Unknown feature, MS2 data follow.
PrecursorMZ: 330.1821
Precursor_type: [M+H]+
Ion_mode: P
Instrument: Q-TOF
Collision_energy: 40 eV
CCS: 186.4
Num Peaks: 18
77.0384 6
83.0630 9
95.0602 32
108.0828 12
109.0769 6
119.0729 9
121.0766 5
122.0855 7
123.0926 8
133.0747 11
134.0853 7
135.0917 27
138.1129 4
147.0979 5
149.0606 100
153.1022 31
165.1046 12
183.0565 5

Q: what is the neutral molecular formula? C18H23N3O3
Structure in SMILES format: COc1ccc(C(=O)NCC2CCOC2c2cnn(C)c2)c(C)c1
What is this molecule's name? rac-4-methoxy-2-methyl-N-{[(2R,3S)-2-(1-methyl-1H-pyrazol-4-yl)oxolan-3-yl]methyl}benzamide
